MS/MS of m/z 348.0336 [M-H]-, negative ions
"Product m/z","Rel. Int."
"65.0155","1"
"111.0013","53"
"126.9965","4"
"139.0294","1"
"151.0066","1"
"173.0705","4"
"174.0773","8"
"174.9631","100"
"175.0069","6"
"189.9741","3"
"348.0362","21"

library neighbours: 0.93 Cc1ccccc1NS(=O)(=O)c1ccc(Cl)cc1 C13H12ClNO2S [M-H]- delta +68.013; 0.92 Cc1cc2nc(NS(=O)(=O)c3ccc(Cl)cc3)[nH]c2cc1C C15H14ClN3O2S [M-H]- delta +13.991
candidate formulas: C9H15ClF2N3O5P (+0.8 ppm), C11H13ClFN5O3S (-0.8 ppm), C14H12ClN5O2S (+2.4 ppm), C12H16NO7PS (+6.8 ppm), C8H12Cl2F3N7O (-6.8 ppm); 114 CHNOPSFCl formulas within 10 ppm
formula: C14H12ClN5O2S
fragments: 189.9741 C6H5ClNO2S-, 174.9631 C6H4ClO2S-, 174.0773 C8H8N5-, 111.0013 C6H4Cl-
smiles: c1cnn(-c2ccc(C)nn2)c1NS(=O)(=O)c1cccc(Cl)c1
instrument: Bruker timsTOF Pro 2
collision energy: 40 eV
ccs: 176.9
